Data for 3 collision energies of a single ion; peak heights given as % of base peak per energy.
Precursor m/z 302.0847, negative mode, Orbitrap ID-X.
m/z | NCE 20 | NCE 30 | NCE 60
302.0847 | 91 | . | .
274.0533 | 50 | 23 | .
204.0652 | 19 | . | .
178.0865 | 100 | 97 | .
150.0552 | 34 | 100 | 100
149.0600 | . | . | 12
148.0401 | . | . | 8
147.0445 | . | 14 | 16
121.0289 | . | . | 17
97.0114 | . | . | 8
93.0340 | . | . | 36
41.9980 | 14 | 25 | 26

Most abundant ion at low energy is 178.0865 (C10H12NO2-); at high energy it is 150.0552 (C8H8NO2-).
Adduct: [M-H]-
Fragments: 274.0533 C14H12NO3S-; 204.0652 C11H10NO3-; 178.0865 C10H12NO2-; 150.0552 C8H8NO2-; 149.0600 C9H9O2-; 147.0445 C9H7O2-; 121.0289 C7H5O2-; 93.0340 C6H5O-
Formula: C16H17NO3S
Smiles: O=C(Cc1cccs1)NCC1(O)CCOc2ccccc21
